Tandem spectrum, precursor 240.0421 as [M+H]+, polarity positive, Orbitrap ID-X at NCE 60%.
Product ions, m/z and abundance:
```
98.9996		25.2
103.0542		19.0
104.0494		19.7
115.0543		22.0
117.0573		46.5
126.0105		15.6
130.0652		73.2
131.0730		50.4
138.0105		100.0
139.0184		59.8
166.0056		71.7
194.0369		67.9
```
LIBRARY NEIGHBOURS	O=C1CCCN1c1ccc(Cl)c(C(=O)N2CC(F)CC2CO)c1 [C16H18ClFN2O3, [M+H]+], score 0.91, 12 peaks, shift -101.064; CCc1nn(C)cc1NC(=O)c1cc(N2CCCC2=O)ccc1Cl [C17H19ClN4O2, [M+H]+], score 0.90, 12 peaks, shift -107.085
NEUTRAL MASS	239.0349
FORMULA	C11H10ClNO3
PRECURSOR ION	C11H11ClNO3+
SMILES	O=C(O)c1cc(N2CCCC2=O)ccc1Cl
NAME	2-CHLORO-5-(2-OXOPYRROLIDIN-1-YL)BENZOIC ACID
